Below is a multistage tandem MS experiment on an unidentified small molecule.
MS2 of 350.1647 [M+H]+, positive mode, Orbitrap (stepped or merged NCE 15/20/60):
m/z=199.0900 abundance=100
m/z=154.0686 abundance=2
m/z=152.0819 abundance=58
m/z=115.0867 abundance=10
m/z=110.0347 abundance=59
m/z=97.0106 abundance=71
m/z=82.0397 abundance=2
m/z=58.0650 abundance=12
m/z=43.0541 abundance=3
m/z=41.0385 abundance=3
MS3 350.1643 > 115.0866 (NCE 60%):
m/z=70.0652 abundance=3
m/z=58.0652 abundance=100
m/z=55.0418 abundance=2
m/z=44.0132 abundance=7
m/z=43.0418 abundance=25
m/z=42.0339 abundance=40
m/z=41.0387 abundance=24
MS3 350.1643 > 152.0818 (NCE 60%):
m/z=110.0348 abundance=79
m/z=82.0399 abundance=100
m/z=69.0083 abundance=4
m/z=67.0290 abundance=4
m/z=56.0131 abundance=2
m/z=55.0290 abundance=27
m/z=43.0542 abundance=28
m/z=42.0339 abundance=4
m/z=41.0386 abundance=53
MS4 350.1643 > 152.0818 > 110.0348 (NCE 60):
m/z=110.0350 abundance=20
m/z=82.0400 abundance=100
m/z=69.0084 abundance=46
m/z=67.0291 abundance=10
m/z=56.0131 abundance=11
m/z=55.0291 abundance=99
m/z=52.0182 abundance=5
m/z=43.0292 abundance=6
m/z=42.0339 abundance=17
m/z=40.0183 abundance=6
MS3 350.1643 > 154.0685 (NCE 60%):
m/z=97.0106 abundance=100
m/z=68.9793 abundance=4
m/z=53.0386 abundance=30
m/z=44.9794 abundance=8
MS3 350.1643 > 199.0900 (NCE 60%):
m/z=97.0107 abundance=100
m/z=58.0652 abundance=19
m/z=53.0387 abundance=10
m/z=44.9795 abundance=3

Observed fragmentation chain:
C16H24N5O2S+ -(C11H13N3OS)-> C5H11N2O+
C16H24N5O2S+ -(C9H14N2OS)-> C7H10N3O+ -(C3H6)-> C4H4N3O+
C16H24N5O2S+ -(C8H12N4O2)-> C8H12NS+
C16H24N5O2S+ -(C7H9N3O)-> C9H15N2OS+
Based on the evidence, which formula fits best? C16H23N5O2S
Putative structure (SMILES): c1ccc(CNC(=O)C(CC)NC(=O)Nc2ccnn2CCC)s1
